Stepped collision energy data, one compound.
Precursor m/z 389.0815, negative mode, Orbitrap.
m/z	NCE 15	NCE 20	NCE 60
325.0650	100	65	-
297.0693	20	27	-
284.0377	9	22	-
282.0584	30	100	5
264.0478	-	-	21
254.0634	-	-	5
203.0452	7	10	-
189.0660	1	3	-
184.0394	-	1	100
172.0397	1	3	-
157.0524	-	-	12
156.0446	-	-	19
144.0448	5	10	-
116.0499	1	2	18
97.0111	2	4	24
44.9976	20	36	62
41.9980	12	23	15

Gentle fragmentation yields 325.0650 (C17H13N2O3S-) as the main ion, while stronger fragmentation makes 184.0394 (C11H6NO2-) the main ion.
Adduct	[M+HCOO]-
Fragments	325.0650 C17H13N2O3S-, 297.0693 C16H13N2O2S-, 284.0377 C15H10NO3S-, 282.0584 C16H12NO2S-, 264.0478 C16H10NOS-, 184.0394 C11H6NO2-, 157.0524 C10H7NO-, 156.0446 C10H6NO-
Formula	C17H16N2O4S
Smiles	Cc1ccc(C(=O)CC2(O)C(=O)N(CC(N)=O)c3ccccc32)s1
Name	2-{3-hydroxy-3-[2-(5-methylthiophen-2-yl)-2-oxoethyl]-2-oxo-2,3-dihydro-1H-indol-1-yl}acetamide
